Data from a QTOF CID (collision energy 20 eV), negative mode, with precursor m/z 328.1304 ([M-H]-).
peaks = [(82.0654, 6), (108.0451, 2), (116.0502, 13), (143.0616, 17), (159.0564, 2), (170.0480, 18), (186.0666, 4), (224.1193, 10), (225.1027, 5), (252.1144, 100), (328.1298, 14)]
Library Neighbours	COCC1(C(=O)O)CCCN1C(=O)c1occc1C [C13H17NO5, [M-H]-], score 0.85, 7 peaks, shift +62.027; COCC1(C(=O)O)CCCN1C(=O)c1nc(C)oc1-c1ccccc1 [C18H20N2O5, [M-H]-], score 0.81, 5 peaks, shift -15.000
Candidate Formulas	C17H19N3O4 (+0.4 ppm), C12H22F3N3O2S (-2.4 ppm), C12H19F4N3O3 (+4.3 ppm), C15H16FN7O (-7.2 ppm), C14H23N3O4S (-9.9 ppm); 49 CHNOPSFCl formulas within 10 ppm
Formula	C17H19N3O4
Fragments	252.1144 C15H14N3O-, 224.1193 C14H14N3-, 143.0616 C9H7N2-
Rdbe	10
Smiles	N1(C(=O)c2ccnn2-c2ccccc2)CCCC1(COC)C(=O)O
Name	2-(methoxymethyl)-1-(1-phenyl-1H-pyrazole-5-carbonyl)pyrrolidine-2-carboxylic acid
